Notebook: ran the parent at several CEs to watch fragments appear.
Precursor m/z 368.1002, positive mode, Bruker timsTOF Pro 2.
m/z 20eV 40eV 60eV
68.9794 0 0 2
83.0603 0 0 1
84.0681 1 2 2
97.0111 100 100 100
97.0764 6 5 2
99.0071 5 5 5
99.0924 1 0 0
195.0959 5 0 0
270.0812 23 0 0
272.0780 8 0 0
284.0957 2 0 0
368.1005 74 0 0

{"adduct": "[M+H]+", "fragments": "270.0812 C12H14ClFN3O+, 97.0111 C5H5S+", "formula": "C17H19ClFN3OS", "smiles": "O=C(CN1CCN(Cc2cccs2)CC1)Nc1ccc(F)cc1Cl"}
